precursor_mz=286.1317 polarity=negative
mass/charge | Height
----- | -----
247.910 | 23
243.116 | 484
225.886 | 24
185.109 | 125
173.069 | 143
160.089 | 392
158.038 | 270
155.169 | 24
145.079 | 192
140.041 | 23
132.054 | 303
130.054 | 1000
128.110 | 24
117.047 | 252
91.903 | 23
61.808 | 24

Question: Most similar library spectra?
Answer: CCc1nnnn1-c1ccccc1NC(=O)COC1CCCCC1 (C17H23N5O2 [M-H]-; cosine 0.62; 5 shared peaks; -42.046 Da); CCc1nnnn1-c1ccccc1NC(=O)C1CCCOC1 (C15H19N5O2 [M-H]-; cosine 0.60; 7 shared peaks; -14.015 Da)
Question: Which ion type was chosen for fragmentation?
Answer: [M-H]-
Question: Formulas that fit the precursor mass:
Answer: C14H17N5O2 (+2.6 ppm), C12H22N3O3P (-3.1 ppm), C13H22ClN3O2 (-3.8 ppm), C14H25NOS2 (+4.2 ppm), C11H21N5O2S (-9.1 ppm); 18 CHNOPSFCl formulas within 10 ppm
Question: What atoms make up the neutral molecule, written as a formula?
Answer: C14H17N5O2
Question: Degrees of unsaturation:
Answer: 9
Question: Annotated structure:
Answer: CCc1nnnn1-c1ccccc1NC(=O)C1CCCO1
Question: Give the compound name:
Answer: N-[2-(5-ethyl-1H-1,2,3,4-tetrazol-1-yl)phenyl]oxolane-2-carboxamide
Question: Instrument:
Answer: Bruker timsTOF Pro 2
Question: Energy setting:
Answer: stepped 20/40/60 eV
Question: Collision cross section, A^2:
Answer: 165.0
